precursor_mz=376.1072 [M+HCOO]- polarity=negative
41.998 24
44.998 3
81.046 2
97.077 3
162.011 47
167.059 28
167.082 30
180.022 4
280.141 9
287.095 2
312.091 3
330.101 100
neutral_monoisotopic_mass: 331.1088
Which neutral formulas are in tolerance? C10H17F4N5OS (0.0 ppm), C8H20ClFN7O2P (+0.4 ppm), C17H18ClN3O2 (+0.7 ppm), C13H16F3N5S (+3.5 ppm); 26 CHNOPSFCl formulas within 5 ppm
Identify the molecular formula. C17H18ClN3O2
Which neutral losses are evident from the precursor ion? CH2O2 (formic acid from the adduct) to 330.101
Propose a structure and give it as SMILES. c1(C(=O)NC2(C(N)=O)CCCCC2)ccc(Cl)c2ncccc12
Instrument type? Orbitrap ID-X, MSn scans merged into one pseudo-MS2
Which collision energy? stepped or merged NCE 15/20/40/60
